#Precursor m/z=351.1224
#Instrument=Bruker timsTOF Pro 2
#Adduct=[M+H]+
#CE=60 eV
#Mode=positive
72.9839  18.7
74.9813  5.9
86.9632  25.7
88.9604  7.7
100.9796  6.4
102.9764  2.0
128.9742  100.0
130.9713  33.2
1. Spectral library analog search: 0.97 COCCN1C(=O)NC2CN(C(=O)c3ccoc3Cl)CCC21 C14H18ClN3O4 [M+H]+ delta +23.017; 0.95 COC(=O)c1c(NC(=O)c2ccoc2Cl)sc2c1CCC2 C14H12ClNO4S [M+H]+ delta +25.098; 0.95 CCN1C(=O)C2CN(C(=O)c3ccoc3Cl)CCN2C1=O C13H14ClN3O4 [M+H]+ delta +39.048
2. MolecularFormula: C16H19ClN4O3
3. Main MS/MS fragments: 128.9742 C5H2ClO2+; 100.9796 C4H2ClO+; 72.9839 C3H2Cl+
4. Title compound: 5-[(3R,4R)-1-(2-chlorofuran-3-carbonyl)-4-cyclopropylpyrrolidin-3-yl]-3-(methoxymethyl)-1H-1,2,4-triazole
5. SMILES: COCc1n[nH]c(C2CN(C(=O)c3ccoc3Cl)CC2C2CC2)n1
